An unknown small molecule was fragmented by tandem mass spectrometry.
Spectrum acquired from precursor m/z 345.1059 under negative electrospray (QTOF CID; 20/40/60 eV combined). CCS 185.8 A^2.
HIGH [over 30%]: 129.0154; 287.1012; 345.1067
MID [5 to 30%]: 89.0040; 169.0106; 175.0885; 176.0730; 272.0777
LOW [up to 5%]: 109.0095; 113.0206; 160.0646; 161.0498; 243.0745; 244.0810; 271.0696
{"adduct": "[M-H]-", "formula": "C18H16F2N2O3", "smiles": "CN1C(=O)CCc2cc(NC(=O)COc3ccc(F)c(F)c3)ccc21"}
